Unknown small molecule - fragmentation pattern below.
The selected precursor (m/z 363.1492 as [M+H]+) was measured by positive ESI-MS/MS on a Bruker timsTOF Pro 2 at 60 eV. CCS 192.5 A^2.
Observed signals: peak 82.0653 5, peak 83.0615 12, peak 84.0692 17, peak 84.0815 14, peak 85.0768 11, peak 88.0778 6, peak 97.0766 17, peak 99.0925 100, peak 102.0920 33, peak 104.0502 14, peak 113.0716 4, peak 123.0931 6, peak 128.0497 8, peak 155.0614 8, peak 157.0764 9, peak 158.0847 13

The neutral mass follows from [M+H]+ as 363.1492 - 1.0073 = 362.1419 Da.
Candidate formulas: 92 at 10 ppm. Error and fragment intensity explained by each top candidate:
C25H18N2O 0.0 ppm, 98%
C17H19F5N2O +0.5 ppm, 98%
C17H22N4O3S +1.8 ppm, 98%
C18H15FN8 +4.3 ppm, 98%
Tie-break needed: C17H22N4O3S = C25H18N2O on fragment coverage. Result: C17H22N4O3S (+1.8 ppm, RDBE 9).
Which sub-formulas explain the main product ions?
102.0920 C5H12NO+, loss of C12H11N3O2S
99.0925 C5H11N2+, loss of C12H12N2O3S
97.0766 C5H9N2+, loss of C12H14N2O3S
84.0815 C5H10N+, loss of C12H13N3O3S
84.0692 C4H8N2+, loss of C13H15N2O3S
Fragment-to-structure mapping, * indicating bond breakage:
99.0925 *CN1CCN(*)CC1
97.0766 *CN1CCN(*)CC1
84.0692 *N1CCN(*)CC1
We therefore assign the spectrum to O=S(=O)(c1cnc(-c2ccccc2)nc1)N1CCN(CCCO)CC1, a compound of formula C17H22N4O3S.
